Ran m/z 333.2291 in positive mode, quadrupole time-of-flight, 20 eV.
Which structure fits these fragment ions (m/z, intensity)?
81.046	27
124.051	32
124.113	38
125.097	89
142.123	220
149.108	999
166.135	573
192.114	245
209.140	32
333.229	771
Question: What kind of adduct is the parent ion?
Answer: [M+H]+
Question: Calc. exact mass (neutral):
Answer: 332.2212
Question: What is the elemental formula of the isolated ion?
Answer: C18H29N4O2+
Question: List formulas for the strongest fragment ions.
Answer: 192.114 C10H14N3O+, 166.135 C9H16N3+, 149.108 C9H13N2+
Question: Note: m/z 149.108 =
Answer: C9H13N2+
Question: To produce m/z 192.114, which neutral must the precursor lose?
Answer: C8H15NO
Question: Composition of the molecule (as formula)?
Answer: C18H28N4O2
Question: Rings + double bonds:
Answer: 7
Question: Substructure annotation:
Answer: urea; pyrazole
Question: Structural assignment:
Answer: O1CCC(C)(NC(=O)NCc2ccn(C3CCCC3)n2)C1C1CC1
